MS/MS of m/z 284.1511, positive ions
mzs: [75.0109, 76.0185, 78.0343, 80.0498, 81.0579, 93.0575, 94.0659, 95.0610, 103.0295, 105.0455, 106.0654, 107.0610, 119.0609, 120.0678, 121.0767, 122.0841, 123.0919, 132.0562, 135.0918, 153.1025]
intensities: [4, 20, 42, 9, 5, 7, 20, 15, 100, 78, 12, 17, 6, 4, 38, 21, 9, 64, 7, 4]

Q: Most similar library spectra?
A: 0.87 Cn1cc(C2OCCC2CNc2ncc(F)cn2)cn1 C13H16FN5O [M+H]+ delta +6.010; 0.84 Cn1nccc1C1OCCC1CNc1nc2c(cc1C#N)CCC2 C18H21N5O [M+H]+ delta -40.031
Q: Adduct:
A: [M+H]+
Q: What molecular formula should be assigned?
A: C15H17N5O
Q: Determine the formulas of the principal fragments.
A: 132.0562 C7H6N3+; 105.0455 C6H5N2+; 103.0295 C6H3N2+
Q: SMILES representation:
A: c1cc(C2OCCC2CNc2ncccc2C#N)n(C)n1
Q: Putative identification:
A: 2-({[(2R,3S)-2-(1-methyl-1H-pyrazol-5-yl)oxolan-3-yl]methyl}amino)pyridine-3-carbonitrile
Q: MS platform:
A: Bruker timsTOF Pro 2
Q: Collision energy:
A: 60 eV
Q: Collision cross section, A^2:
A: 160.7
